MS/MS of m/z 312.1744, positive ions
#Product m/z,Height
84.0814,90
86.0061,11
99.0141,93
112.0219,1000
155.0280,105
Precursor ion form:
[M+H]+
What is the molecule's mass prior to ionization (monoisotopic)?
311.1667
State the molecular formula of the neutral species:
C15H25N3O2S
What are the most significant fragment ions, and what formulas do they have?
155.0280 C6H7N2OS+, 112.0219 C5H6NS+, 99.0141 C4H5NS+, 84.0814 C5H10N+
Diagnostic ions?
84.0814 = tetrahydropyridinium (piperidine type)
Annotation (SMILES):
CC(C)COC1CCN(C(=O)NCCc2nccs2)CC1
Instrument:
Bruker timsTOF Pro 2
CE:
60 eV
CCS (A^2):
181.3
